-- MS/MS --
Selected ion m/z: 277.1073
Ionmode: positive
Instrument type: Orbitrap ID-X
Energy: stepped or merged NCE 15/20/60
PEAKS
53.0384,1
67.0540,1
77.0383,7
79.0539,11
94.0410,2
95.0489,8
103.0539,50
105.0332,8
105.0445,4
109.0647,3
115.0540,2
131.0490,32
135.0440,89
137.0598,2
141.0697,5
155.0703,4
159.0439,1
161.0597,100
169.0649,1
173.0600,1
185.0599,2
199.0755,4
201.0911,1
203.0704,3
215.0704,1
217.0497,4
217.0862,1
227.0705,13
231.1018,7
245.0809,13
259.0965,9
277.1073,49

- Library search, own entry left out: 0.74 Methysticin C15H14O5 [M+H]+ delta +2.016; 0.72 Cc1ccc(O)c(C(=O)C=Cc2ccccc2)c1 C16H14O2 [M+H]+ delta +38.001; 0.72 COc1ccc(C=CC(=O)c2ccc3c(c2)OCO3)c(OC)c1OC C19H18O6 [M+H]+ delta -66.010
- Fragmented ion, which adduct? [M+H]+
- Candidate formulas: C6H18F2N6S2 (-0.8 ppm), C15H16O5 (+0.9 ppm), C8H13F5N4O (-3.4 ppm); 16 CHNOPSFCl formulas within 5 ppm
- From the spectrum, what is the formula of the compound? C15H16O5
- Annotated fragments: 161.0597 C10H9O2+, 135.0440 C8H7O2+, 103.0539 C8H7+
- To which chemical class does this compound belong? Phenylpropanoids and polyketides / Kavalactones
- What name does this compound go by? Dihydromethysticin
- Candidate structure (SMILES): COC1=CC(=O)OC(CCc2ccc3c(c2)OCO3)C1
- Source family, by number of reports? Piperaceae
